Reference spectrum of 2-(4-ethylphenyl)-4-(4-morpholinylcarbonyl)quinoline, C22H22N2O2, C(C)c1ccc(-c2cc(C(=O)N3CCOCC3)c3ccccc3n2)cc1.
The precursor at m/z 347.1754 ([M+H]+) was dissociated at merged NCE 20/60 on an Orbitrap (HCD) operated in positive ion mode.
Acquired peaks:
347.1751   100, 332.1521   8, 265.1096   3, 262.1224   5, 234.1279   62, 233.1202   10,
219.1044   10, 218.0970   2, 205.0889   5, 204.0810   2, 125.0707   5, 119.0855   2,
112.0393   5, 84.0805   3, 84.0444   3
